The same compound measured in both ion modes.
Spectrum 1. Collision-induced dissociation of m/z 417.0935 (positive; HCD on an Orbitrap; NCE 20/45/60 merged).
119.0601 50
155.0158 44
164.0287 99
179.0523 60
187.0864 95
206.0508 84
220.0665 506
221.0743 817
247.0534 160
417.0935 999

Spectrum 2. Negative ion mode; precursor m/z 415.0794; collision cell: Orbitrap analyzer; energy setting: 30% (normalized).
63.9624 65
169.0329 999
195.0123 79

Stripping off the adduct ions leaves 416.0862 from 417.0935 as [M+H]+; 416.0867 from 415.0794 as [M-H]-.
formula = C20H20N2O4S2
fragments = from the [M-H]- precursor, 195.0123 C9H7O3S-; 169.0329 C8H9O2S-; 63.9624 O2S-
smiles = c1(-c2nc(NC(=O)CS(=O)(=O)c3ccc(C)cc3)sc2C)ccc(OC)cc1
